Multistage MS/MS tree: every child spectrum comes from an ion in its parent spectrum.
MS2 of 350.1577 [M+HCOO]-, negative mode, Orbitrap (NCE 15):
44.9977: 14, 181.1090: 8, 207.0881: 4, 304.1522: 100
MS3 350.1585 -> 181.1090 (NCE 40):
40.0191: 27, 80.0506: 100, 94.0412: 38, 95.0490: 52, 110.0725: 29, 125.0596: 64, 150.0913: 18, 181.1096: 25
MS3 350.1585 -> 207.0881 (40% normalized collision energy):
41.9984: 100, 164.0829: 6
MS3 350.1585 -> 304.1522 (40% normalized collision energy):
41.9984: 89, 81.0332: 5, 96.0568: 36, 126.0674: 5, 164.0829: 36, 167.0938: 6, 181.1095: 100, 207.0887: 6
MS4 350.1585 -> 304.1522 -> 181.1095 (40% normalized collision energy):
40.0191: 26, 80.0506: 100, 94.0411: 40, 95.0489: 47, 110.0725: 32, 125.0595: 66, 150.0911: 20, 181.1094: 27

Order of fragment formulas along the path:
C14H20N7O4- -(C6H7N3O3)-> C8H13N4O-
C14H20N7O4- -(C5H9N3O2)-> C9H11N4O2-
C14H20N7O4- -(CH2O2)-> C13H18N7O2- -(C5H5N3O)-> C8H13N4O-
{"formula": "C13H19N7O2", "smiles": "COCc1nc2n(n1)CC(NC(=O)Nc1cnn(C)c1)CC2"}
